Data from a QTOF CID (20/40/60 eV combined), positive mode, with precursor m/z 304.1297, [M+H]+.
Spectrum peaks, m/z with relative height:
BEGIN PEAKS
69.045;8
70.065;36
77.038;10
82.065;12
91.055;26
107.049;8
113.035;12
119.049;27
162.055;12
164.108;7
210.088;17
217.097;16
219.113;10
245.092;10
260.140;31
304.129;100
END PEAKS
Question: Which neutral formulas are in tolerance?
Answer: C15H17N3O4 (+1.7 ppm), C8H14F5N7 (-2.2 ppm), C15H20ClF2NO (+7.5 ppm); 37 CHNOPSFCl formulas within 10 ppm
Question: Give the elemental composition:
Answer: C15H17N3O4
Question: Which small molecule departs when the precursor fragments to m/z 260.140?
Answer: CO2
Question: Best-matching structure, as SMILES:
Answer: Cc1nn(CC(=O)N2CCC(Oc3ccccc3)C2)c(=O)o1
